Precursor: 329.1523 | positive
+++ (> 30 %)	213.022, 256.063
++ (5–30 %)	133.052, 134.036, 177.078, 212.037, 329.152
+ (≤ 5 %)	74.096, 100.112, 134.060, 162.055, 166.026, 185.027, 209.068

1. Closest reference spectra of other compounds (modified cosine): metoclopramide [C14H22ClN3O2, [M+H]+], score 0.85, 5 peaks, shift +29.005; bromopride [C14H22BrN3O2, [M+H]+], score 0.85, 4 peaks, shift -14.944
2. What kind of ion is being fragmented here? [M+H]+
3. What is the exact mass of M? 328.1457
4. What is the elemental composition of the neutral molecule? C15H24N2O4S
5. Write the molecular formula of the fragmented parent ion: C15H25N2O4S+
6. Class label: Benzenoids > Benzene and substituted derivatives > Benzenesulfonyl compounds
7. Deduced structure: CCN(CC)CCNC(=O)c1cc(S(C)(=O)=O)ccc1OC
8. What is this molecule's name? tiapride
9. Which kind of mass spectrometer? Orbitrap ID-X
10. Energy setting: merged NCE 20/30/60
